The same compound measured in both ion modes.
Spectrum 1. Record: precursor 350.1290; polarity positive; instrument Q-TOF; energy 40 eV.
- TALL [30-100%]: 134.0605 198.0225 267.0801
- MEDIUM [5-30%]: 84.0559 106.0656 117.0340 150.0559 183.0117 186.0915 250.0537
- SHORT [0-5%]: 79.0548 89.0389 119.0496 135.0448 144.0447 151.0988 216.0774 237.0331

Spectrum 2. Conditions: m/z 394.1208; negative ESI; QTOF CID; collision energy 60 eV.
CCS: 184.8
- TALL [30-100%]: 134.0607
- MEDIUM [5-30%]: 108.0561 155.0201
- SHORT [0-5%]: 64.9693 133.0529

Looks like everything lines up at 349.1217 from 350.1290 as [M+H]+; 349.1226 from 394.1208 as [M+HCOO]- neutral.
Formula: C15H19N5O3S
Fragments: from the [M+H]+ precursor, 267.0801 C12H15N2O3S+; 198.0225 C8H8NO3S+; 134.0605 C8H8NO+; 117.0340 C8H5O+; 106.0656 C7H8N+
Smiles: Cc1ccc(S(=O)(=O)N2CCCC2c2nncn2C)cc1C(N)=O
Name: 2-methyl-5-{[2-(4-methyl-4H-1,2,4-triazol-3-yl)pyrrolidin-1-yl]sulfonyl}benzamide
